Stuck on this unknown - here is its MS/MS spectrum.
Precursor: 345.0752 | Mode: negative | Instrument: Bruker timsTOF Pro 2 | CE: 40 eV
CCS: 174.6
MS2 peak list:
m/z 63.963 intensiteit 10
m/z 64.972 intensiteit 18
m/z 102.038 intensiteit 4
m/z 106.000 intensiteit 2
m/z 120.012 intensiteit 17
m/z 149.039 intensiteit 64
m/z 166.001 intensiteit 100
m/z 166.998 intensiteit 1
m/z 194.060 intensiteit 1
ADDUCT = [M-H]-
FORMULA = C14H19FN2O3S2
SMILES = O=C(Cc1ccc(F)cc1)NCCS(=O)(=O)N1CCSCC1
NAME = 2-(4-fluorophenyl)-N-[2-(thiomorpholine-4-sulfonyl)ethyl]acetamide
